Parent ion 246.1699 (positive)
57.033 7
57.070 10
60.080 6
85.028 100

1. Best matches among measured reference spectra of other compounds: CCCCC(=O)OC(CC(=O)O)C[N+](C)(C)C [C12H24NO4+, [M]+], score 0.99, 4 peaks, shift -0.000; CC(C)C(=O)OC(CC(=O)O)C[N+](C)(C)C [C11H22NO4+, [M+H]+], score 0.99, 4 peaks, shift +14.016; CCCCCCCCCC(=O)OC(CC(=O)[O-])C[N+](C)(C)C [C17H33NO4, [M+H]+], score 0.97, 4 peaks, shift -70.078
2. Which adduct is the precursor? [M]+
3. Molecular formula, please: C12H24NO4+
4. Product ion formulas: 85.028 C4H5O2+, 60.080 C3H10N+, 57.070 C4H9+, 57.033 C3H5O+
5. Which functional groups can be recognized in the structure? carboxylic acid, ester, quaternary ammonium
6. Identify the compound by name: isovaleryl-l-carnitine
7. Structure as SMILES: CC(C)CC(=O)OC(CC(=O)O)C[N+](C)(C)C
8. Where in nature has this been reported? Panax ginseng
9. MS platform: Orbitrap ID-X
10. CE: NCE 60%
